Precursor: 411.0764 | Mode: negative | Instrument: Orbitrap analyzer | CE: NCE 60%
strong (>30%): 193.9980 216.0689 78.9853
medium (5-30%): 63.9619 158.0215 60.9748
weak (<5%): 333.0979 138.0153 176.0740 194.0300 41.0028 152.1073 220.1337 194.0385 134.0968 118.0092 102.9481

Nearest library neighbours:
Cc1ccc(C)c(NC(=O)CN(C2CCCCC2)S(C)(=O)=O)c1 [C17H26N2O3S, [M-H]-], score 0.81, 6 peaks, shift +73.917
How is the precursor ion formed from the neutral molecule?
[M-H]-
Elemental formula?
C16H20ClF3N2O3S
Write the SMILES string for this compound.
CS(=O)(=O)N(CC(=O)Nc1cc(C(F)(F)F)ccc1Cl)C1CCCCC1
Proper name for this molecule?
N-[2-chloro-5-(trifluoromethyl)phenyl]-2-[cyclohexyl(methylsulfonyl)amino]acetamide
